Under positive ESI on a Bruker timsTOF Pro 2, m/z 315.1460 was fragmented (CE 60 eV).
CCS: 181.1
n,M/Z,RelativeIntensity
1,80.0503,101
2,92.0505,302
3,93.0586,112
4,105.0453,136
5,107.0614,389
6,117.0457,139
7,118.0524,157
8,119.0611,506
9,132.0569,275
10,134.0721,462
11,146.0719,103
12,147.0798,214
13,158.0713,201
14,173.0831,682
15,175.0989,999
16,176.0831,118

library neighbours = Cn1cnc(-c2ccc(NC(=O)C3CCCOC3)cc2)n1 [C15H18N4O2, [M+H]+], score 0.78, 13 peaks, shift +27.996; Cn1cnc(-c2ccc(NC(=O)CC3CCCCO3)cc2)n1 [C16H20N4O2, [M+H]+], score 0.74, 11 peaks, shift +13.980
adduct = [M+H]+
formula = C16H18N4O3
fragments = 175.0989 C9H11N4+, 173.0831 C9H9N4+, 158.0713 C9H8N3+, 146.0719 C8H8N3+, 93.0586 C6H7N+, 92.0505 C6H6N+, 80.0503 C5H6N+
rdbe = 10
groups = carboxylic acid; amide; benzene ring
smiles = Cc1n[nH]c(-c2ccc(NC(=O)C3CCC(C(=O)O)C3)cc2)n1
